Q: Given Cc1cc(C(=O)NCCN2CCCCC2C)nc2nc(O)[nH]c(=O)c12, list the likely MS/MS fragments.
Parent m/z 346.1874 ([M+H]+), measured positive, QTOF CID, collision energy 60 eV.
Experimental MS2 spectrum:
ABUNDANT: 160.0512 203.0574. LESS ABUNDANT: 105.0451 130.0406 132.0566 186.0312 204.0473. LOW ABUNDANCE: 142.0411 158.0354 159.0676 185.0464.
CCS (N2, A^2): 181.4
